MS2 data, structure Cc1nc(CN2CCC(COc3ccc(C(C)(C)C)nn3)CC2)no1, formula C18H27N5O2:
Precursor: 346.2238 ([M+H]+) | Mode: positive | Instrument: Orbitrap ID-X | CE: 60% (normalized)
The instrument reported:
69.070, 5
82.065, 5
110.096, 20
140.082, 2
152.118, 3
153.102, 6
194.129, 100
